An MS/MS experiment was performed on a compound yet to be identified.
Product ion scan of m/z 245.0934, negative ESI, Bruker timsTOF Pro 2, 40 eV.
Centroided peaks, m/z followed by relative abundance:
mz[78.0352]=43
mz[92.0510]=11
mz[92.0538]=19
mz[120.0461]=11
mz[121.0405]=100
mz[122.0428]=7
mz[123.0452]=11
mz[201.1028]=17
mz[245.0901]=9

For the [M-H]- case the neutral comes to 245.0934 + 1.0073 = 246.1007 Da.
The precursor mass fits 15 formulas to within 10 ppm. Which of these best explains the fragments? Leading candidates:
C5H16ClFN6O2 -0.2 ppm, 68%
C13H14N2O3 +1.0 ppm, 88%
C10H15FN2O4 -3.7 ppm, 88%
C8H15ClN6O +4.4 ppm, 80%
C7H15N6O2P +5.1 ppm, 88%
Rather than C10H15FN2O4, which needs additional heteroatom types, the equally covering C13H14N2O3 is selected (+1.0 ppm, RDBE 8).
So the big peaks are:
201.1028 C12H13N2O-, loss of carbon dioxide (CO2)
123.0452 C7H7O2-, loss of C6H6N2O
121.0405 C6H5N2O-, loss of C7H8O2
120.0461 C7H6NO-, loss of C6H7NO2
92.0510 C6H6N-, loss of C7H7NO3
78.0352 C5H4N-, loss of C8H9NO3
Bond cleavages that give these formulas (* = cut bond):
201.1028 *C1CC(NC(=O)c2ccccn2)C2CC12
123.0452 *C1CC(C(=O)O)C2CC12
121.0405 *NC(=O)c1ccccn1
92.0510 *NC1CC(*)C2CC12
Conclusion: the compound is O=C(NC1CC(C(=O)O)C2CC12)c1ccccn1, formula C13H14N2O3.
